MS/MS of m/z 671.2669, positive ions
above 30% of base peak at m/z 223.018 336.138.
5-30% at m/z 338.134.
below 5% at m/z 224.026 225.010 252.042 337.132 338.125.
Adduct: [2M+H]+
Neutral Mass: 335.1304
Formula: C16H21N3O3S
Smiles: CC(C)C1CCCN1C(=O)c1nc(S(C)(=O)=O)n2ccccc12
Instrument: Bruker timsTOF Pro 2
Collision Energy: 40 eV
Ccs: 242.7
